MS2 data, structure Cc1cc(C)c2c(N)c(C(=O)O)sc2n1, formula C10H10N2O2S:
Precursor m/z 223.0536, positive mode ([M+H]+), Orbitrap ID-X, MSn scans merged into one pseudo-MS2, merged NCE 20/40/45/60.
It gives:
119.060	100
223.053	61	C10H11N2O2S+
65.038	25
163.032	22	C8H7N2S+
181.043	21	C8H9N2OS+
96.044	14
80.049	11
67.054	10
92.049	8
164.040	7	C8H8N2S+
81.057	5
78.034	5
